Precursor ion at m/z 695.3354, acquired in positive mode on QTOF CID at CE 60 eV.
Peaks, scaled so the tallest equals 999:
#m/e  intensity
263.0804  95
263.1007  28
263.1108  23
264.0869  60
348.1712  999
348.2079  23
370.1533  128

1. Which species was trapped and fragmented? [2M+H]+
2. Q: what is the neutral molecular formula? C21H21N3O2
3. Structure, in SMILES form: c1(C)nc2ccccc2c(=O)n1-c1ccc(C(=O)N2CCCC2C)cc1
4. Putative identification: 2-methyl-3-[4-(2-methylpyrrolidine-1-carbonyl)phenyl]-3,4-dihydroquinazolin-4-one
